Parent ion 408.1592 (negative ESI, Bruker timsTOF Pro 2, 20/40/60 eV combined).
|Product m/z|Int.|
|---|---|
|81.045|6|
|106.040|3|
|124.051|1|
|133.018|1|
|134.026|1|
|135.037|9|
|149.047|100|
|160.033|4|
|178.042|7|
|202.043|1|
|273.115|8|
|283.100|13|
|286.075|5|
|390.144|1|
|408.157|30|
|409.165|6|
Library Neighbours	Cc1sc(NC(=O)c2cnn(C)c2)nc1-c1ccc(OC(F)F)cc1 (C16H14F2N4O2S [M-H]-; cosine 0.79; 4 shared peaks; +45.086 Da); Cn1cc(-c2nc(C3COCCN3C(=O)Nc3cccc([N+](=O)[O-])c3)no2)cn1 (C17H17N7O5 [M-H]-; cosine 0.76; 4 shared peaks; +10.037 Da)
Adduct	[M-H]-
Formula	C20H20FN7O2
Groups	amide; benzene ring; imidazole; pyrazole; aryl fluoride
Smiles	Cn1cc(-c2nc(C3CCCCCN3C(=O)c3cc(F)cc4[nH]cnc34)no2)cn1
